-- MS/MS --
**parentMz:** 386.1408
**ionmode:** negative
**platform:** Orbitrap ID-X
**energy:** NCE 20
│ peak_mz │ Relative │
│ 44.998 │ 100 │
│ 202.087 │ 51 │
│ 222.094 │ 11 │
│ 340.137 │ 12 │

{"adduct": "[M+HCOO]-", "neutral_mass": "341.1427", "candidate_formulas": "C13H28NO5PS (0.0 ppm), C20H20FNO3 (-0.4 ppm), C8H20F5N7S (+1.4 ppm), C15H23N3O4S (+4.9 ppm), C12H27N3O4S2 (-5.0 ppm); 27 CHNOPSFCl formulas within 5 ppm", "formula": "C20H20FNO3", "smiles": "CC(O)(CNC(=O)CCc1ccccc1F)c1cc2ccccc2o1"}
